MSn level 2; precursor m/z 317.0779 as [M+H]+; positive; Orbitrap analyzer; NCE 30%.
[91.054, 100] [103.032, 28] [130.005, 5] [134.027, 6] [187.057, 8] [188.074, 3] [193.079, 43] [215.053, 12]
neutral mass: 316.0704
formula: C16H16N2OS2
fragments: 193.079 C10H13N2S+; 103.032 C3H7N2S+; 91.054 C7H7+
smiles: O=C(Cc1cccs1)N1CCN=C1SCc1ccccc1
